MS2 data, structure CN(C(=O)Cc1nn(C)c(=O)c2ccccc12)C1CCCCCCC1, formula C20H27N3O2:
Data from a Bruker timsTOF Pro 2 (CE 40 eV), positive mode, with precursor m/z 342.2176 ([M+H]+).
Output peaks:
# over 30%
173.071 [C10H9N2O+]	201.066 [C11H9N2O2+]
# 5 to 30%
146.061	155.061 [C10H7N2+]	232.109 [C12H14N3O2+]
# up to 5%
145.053	145.077 [C9H9N2+]	175.087 [C10H11N2O+]
